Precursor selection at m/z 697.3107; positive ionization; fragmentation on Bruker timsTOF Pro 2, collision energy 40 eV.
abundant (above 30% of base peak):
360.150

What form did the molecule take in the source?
[2M+Na]+
Neutral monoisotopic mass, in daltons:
337.1602
Which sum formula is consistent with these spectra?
C17H21F2N3O2
